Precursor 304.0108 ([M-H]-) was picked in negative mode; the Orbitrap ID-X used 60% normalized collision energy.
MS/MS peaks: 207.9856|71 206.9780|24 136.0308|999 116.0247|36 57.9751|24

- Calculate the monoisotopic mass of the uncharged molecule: 305.0190
- Possible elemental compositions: C8H10F3NO6S (-0.1 ppm), C9H12ClN5OS2 (+2.9 ppm), C14H9ClFN3S (-2.9 ppm), C14H6ClF2N3O (+4.4 ppm); 33 CHNOPSFCl formulas within 5 ppm
- What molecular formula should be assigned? C14H9ClFN3S
- Annotate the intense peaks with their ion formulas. 207.9856 C9H5ClN2S-
- 2D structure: Fc1ccc(Nc2nc(-c3cccc(Cl)c3)cs2)nc1
